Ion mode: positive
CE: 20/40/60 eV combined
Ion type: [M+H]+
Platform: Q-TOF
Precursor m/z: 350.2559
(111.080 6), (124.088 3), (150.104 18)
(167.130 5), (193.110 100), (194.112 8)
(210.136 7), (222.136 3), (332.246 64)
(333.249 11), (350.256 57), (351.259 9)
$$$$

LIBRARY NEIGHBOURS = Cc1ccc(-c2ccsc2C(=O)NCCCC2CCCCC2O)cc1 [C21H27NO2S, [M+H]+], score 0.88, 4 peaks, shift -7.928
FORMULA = C18H31N5O2
PRECURSOR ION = C18H32N5O2+
SMILES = CCc1nc2n(n1)CC(NC(=O)NCC(C)(O)C1CCCCC1)CC2
